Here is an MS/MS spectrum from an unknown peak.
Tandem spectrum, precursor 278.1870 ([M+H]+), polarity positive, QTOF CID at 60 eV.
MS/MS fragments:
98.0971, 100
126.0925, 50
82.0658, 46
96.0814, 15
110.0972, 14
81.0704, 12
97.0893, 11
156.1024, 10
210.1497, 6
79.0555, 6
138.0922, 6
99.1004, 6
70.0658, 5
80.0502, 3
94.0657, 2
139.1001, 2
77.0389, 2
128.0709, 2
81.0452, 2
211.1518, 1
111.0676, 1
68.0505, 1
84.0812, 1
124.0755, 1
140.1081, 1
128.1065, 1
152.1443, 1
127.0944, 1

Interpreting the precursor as [M+H]+ gives M = 278.1870 - 1.0073, i.e. 277.1797 Da.
Within 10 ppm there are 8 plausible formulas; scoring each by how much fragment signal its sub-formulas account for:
C12H24FN3O3 -1.6 ppm, 90%
C15H23N3O2 +2.5 ppm, 97%
C8H20FN9O +8.1 ppm, 96%
Candidate C15H23N3O2 preferred (+2.5 ppm, RDBE 6); candidates such as C8H20FN9O achieve the same coverage only with more heteroatom kinds.
How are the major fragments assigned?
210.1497 C12H20NO2+, loss of C3H4N2
156.1024 C8H14NO2+, loss of C7H10N2
126.0925 C7H12NO+, loss of C8H12N2O
110.0972 C7H12N+, loss of C8H12N2O2
98.0971 C6H12N+, loss of C9H12N2O2
97.0893 C6H11N+, loss of C9H13N2O2
96.0814 C6H10N+, loss of C9H14N2O2
82.0658 C5H8N+, loss of C10H16N2O2
81.0704 C6H9+, loss of C9H15N3O2
Bond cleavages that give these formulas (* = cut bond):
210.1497 *CC1CCCCN1C(=O)COCCC=C
98.0971 *CC1CCCCN1*
97.0893 *CC1CCCCN1*
96.0814 *CC1CCCCN1*
On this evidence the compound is 2-(but-3-en-1-yloxy)-1-{2-[(1H-pyrazol-1-yl)methyl]piperidin-1-yl}ethan-1-one (C15H23N3O2), SMILES C=CCCOCC(=O)N1CCCCC1Cn1cccn1.
The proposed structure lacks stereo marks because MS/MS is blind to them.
